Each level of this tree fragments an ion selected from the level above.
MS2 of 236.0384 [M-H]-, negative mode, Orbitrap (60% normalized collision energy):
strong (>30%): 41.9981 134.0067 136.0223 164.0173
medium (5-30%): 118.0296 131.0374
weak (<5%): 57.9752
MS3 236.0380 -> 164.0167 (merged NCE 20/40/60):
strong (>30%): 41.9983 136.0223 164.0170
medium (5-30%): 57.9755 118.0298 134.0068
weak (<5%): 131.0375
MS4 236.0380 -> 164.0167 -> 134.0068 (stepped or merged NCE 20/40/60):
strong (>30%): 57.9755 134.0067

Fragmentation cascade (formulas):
C11H10NO3S- -(C3H4O2)-> C8H6NOS- -(CH2O)-> C7H4NS-
formula	C11H11NO3S
smiles	O=C1CSc2ccccc2N1CCC(=O)O
